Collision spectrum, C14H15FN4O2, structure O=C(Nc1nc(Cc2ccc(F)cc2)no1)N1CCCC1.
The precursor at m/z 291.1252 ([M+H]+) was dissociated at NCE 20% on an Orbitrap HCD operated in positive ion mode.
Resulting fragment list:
291.1254	6	C14H16FN4O2+
220.0518	4	C10H7FN3O2+
177.0459	20	C9H6FN2O+
151.0665	52	C8H8FN2+
141.0658	19
115.0865	14	C5H11N2O+
109.0447	100	C7H6F+
98.0600	56	C5H8NO+
97.0759	7	C5H9N2+
72.0807	6	C4H10N+
55.0542	3	C4H7+
